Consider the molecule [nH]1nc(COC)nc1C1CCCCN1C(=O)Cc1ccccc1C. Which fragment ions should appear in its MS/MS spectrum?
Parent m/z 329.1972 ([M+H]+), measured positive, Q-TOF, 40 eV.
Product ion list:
mass/charge | intensity (%)
:-: | :-:
79.055 | 4
82.041 | 33
84.082 | 100
96.082 | 4
103.055 | 3
105.071 | 65
114.067 | 63
136.088 | 2
148.088 | 15
165.114 | 6
180.114 | 4
197.140 | 24
252.150 | 3
